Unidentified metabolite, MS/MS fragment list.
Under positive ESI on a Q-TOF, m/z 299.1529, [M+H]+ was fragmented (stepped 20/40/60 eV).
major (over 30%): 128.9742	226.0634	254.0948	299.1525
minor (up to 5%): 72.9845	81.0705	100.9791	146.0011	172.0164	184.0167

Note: [M+H]+ assumed; M = 299.1529 - 1.0073 = 298.1456 Da.
Candidates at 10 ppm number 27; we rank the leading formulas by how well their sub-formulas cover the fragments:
C15H23ClN2O2 +2.7 ppm, 100%
C14H23N2O3P +3.3 ppm, 97%
C10H20F2N4O4 +1.2 ppm, 56%
Final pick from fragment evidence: C15H23ClN2O2, at +2.7 ppm, RDBE 5.
Peak-by-peak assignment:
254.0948 C13H17ClNO2+, loss of dimethylamine or ethylamine (C2H7N)
226.0634 C11H13ClNO2+, loss of C4H11N
146.0011 C5H5ClNO2+, loss of C10H19N
128.9742 C5H2ClO2+, loss of C10H22N2
72.9845 C3H2Cl+, loss of C12H22N2O2
Here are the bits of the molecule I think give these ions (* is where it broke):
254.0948 *CCC1CCCC(C)N1C(=O)c1ccc(Cl)o1
226.0634 *C1CCCC(C)N1C(=O)c1ccc(Cl)o1
146.0011 *N(*)C(=O)c1ccc(Cl)o1
128.9742 *C(=O)c1ccc(Cl)o1
Annotation: CC1CCCC(CCN(C)C)N1C(=O)c1ccc(Cl)o1, C15H23ClN2O2
